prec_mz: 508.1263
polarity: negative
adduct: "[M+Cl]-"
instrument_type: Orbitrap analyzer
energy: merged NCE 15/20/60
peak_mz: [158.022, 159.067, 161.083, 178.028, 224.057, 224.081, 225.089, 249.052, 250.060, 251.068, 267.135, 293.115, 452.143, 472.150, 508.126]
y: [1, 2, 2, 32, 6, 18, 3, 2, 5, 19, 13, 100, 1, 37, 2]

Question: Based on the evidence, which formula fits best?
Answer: C22H19F4N7O
Question: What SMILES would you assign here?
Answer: CC(C)n1nc(-c2ccc(NC(=O)Nc3cc(C(F)(F)F)ccc3F)cc2)c2c(N)ncnc21
Question: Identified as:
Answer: AD80
